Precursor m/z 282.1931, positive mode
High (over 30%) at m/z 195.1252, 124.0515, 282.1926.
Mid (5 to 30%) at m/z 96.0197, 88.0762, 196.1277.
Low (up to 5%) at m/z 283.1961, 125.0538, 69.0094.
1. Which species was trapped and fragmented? [M+H]+
2. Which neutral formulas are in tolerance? C10H24FN5O3 (-1.8 ppm), C13H23N5O2 (+2.3 ppm), C11H28N3O3P (-3.6 ppm), C8H24ClN9 (+5.3 ppm); 7 CHNOPSFCl formulas within 10 ppm
3. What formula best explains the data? C13H23N5O2
4. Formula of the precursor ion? C13H24N5O2+
5. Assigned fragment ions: 195.1252 C9H15N4O+, 124.0515 C5H6N3O+, 96.0197 C3H2N3O+
6. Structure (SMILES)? CCn1ncc(C(=O)NCC(C)(C)N2CCOCC2)n1
7. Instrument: Bruker timsTOF Pro 2
8. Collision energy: stepped 20/40/60 eV
9. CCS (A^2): 167.2
